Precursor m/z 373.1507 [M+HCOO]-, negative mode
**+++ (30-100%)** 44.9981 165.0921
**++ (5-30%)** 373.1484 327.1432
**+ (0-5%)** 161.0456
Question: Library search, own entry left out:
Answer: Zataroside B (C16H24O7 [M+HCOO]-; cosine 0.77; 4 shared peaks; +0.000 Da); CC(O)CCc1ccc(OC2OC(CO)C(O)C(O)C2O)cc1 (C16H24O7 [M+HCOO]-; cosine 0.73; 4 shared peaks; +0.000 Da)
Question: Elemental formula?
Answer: C16H24O7
Question: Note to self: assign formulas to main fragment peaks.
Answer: 165.0921 C10H13O2-; 161.0456 C6H9O5-; 44.9981 CHO2-
Question: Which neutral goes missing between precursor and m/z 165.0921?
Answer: C7H12O7
Question: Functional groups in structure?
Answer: alcohol, glycoside, benzene ring
Question: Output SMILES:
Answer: CC(C)c1ccc(CO)cc1OC1OC(CO)C(O)C(O)C1O
Question: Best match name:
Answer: 5-(Hydroxymethyl)-2-(propan-2-yl)phenyl beta-D-glucopyranoside
Question: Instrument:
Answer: Orbitrap ID-X
Question: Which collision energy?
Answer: NCE 15
